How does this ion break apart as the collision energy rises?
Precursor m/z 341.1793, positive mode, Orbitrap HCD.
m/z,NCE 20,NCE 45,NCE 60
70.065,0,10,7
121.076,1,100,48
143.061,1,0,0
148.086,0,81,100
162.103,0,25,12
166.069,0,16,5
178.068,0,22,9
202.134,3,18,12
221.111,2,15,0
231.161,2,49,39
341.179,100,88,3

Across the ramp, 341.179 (C19H25N4S+) is the base peak at the low end and 148.086 (C8H10N3+) at the high end.
Adduct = [M+H]+
Fragments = 231.161 C13H19N4+, 221.111 C12H17N2S+, 202.134 C12H16N3+, 178.068 C10H12NS+, 166.069 C9H12NS+, 162.103 C9H12N3+, 148.086 C8H10N3+, 121.076 C7H9N2+
Formula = C19H24N4S
Smiles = c1nc(C2CC2)cc(N2CCC(N3CCc4sccc4C3)CC2)n1
